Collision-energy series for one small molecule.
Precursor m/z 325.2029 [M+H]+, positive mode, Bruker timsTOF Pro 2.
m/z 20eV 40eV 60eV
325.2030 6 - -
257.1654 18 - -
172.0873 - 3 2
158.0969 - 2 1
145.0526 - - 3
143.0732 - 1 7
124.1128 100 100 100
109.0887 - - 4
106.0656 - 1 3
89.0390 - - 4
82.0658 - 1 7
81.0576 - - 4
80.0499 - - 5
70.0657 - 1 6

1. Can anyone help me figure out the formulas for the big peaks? 257.1654 C16H21N2O+, 124.1128 C8H14N+
2. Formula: C19H24N4O
3. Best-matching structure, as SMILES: c1ccn(Cc2ccc(NC(=O)C(C3CC3)N3CCCC3)cc2)n1
